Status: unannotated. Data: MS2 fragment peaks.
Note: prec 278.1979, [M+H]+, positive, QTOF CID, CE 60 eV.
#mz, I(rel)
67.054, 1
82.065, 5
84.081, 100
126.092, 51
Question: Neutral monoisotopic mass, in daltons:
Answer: 277.1903
Question: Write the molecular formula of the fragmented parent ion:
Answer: C14H24N5O+
Question: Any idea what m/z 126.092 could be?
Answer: C7H12NO+
Question: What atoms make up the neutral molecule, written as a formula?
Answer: C14H23N5O
Question: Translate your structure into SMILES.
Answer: C1CC1N(CC1CCCN1Cc1ncnn1C)C(C)=O
Question: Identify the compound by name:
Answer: N-cyclopropyl-N-({1-[(1-methyl-1H-1,2,4-triazol-5-yl)methyl]pyrrolidin-2-yl}methyl)acetamide
